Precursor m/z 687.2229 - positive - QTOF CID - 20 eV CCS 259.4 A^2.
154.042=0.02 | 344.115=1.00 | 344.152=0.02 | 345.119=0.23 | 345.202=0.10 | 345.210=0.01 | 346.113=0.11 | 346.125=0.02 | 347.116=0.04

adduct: [2M+H]+
neutral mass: 343.1088
formula: C18H18ClN3O2
fragments: 344.115 C18H19ClN3O2+
groups: amide, lactam, benzene ring, pyridine, aryl chloride
smiles: CN1C(=O)CC(C(=O)NCc2cccnc2)C1c1cccc(Cl)c1
